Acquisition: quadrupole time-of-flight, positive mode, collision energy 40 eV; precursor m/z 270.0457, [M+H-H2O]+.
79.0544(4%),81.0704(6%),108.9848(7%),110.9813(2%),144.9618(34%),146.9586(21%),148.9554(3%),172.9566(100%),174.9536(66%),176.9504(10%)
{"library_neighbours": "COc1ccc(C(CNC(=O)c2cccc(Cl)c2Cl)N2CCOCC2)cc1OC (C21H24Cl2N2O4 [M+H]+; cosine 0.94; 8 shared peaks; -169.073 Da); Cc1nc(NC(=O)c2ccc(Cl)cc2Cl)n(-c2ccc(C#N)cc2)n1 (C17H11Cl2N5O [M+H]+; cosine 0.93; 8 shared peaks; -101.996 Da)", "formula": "C13H15Cl2NO2", "precursor_ion": "C13H14Cl2NO+", "fragments": "172.9566 C7H3Cl2O+; 144.9618 C6H3Cl2+; 108.9848 C6H2Cl+", "smiles": "c1ccc(Cl)c(C(=O)NCC(C)(O)C2CC2)c1Cl"}
